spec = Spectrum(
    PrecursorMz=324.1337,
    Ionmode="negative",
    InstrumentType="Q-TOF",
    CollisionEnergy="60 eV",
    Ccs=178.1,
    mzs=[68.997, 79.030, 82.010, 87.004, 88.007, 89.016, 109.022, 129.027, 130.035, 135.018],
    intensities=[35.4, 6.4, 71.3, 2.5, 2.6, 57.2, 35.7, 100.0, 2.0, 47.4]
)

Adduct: [M-H]-
Neutral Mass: 325.1402
Precursor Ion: C16H17F3N3O-
Formula: C16H18F3N3O
Rdbe: 8
Name: N-(4-phenylbutan-2-yl)-2-[3-(trifluoromethyl)-1H-pyrazol-1-yl]acetamide
Smiles: CC(CCc1ccccc1)NC(=O)Cn1ccc(C(F)(F)F)n1
